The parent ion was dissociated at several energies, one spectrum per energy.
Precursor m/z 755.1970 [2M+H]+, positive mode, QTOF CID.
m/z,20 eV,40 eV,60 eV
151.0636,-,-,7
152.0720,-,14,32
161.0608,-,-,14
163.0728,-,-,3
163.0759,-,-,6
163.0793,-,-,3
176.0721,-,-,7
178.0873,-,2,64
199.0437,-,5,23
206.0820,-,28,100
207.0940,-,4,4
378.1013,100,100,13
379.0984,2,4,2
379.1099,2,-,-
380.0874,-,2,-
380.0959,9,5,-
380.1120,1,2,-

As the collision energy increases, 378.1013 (C18H20NO6S+) gives way to 206.0820 (C11H12NO3+) as the dominant ion.
What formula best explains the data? C18H19NO6S
Please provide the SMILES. CC(Oc1ccc(S(C)(=O)=O)cc1)C(=O)Nc1ccc2c(c1)OCCO2
